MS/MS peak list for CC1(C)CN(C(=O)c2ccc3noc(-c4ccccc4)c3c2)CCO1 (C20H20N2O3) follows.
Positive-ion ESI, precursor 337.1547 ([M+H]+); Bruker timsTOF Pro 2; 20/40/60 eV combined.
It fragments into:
222.056[999] C14H8NO2+
166.066[485] C12H8N+
337.155[482] C20H21N2O3+
139.055[351]
194.061[146] C13H8NO+
140.052[90]
250.124[65]
221.048[47] C14H7NO2+
266.082[28] C16H12NO3+
105.034[26] C7H5O+
165.059[23] C12H7N+
193.053[21] C13H7NO+
CCS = 183.9
